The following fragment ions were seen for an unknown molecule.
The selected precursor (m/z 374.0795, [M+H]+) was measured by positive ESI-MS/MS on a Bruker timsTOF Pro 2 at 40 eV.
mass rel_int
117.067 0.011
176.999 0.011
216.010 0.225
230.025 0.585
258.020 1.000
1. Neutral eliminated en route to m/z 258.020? C4H8N2O2
2. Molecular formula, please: C15H14F3N3O3S
3. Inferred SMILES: NC(=O)C1(O)CN(C(=O)CCc2nc3cc(C(F)(F)F)ccc3s2)C1
